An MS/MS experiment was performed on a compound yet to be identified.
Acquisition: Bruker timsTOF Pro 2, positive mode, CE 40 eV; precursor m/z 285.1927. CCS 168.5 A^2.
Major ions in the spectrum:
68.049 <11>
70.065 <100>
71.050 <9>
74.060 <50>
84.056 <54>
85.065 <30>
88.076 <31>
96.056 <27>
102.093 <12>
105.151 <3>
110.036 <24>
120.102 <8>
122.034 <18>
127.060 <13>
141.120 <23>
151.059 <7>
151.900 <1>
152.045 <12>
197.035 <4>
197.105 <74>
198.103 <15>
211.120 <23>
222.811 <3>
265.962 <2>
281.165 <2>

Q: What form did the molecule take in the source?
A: [M+H]+
Q: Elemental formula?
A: C13H24N4O3
Q: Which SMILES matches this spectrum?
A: COCCC(CO)NC(=O)Nc1cnn(C(C)(C)C)c1
